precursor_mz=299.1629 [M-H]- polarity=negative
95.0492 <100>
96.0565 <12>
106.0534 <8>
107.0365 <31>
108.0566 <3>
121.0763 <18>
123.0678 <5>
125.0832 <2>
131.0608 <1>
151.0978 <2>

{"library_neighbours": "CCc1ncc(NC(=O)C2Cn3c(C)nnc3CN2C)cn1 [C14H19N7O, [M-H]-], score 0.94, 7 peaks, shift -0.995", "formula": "C15H20N6O", "smiles": "CCc1cnccc1NC(=O)C1Cn2c(C)nnc2CN1C", "instrument": "Bruker timsTOF Pro 2", "collision_energy": "60 eV", "ccs": "173.5"}
